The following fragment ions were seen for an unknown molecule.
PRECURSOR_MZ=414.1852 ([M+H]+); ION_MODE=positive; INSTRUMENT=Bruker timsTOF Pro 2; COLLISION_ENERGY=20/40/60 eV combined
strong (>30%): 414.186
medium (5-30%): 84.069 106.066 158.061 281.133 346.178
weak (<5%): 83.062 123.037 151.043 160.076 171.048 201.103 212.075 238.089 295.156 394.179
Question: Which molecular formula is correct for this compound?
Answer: C20H21F2N7O
Question: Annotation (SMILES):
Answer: O=C1C(N2CCN(c3ccc4nnc(C(F)F)n4n3)CC2)CCN1c1ccccc1
Question: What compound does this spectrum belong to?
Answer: 3-{4-[3-(difluoromethyl)-[1,2,4]triazolo[4,3-b]pyridazin-6-yl]piperazin-1-yl}-1-phenylpyrrolidin-2-one
